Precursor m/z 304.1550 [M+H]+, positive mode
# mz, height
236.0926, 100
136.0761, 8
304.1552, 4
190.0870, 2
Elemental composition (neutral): C17H21NO4. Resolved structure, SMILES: COc1ccc(N2CC(C(=O)OC(C)C3CC3)CC2=O)cc1. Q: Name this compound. 1-cyclopropylethyl 1-(4-methoxyphenyl)-5-oxopyrrolidine-3-carboxylate. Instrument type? Bruker timsTOF Pro 2. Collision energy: 20 eV. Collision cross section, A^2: 177.0.
